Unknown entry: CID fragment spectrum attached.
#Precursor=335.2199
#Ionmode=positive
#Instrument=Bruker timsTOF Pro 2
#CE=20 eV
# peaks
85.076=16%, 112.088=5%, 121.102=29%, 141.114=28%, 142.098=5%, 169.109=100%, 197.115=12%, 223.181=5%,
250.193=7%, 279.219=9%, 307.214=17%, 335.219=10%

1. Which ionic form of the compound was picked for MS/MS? [M+H]+
2. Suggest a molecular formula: C16H26N6O2
3. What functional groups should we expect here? amide, piperazine
4. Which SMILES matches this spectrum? O=C(CCC1CCCCC1)N1CCN(C(=O)Cn2cnnn2)CC1
